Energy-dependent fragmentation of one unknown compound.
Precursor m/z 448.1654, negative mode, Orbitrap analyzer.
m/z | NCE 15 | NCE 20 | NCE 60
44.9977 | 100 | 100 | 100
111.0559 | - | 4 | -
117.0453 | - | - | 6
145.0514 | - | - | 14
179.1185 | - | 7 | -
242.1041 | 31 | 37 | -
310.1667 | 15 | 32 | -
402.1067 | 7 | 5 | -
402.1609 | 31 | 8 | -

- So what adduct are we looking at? [M+HCOO]-
- What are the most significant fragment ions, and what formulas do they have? 402.1609 C19H24N5O3S-; 310.1667 C17H20N5O-; 145.0514 C7H5N4-
- Neutral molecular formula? C19H25N5O3S
- Proposed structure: CC(C(=O)N1CCS(=O)(=O)C2(CCCCC2)C1)n1nnc(-c2ccccc2)n1
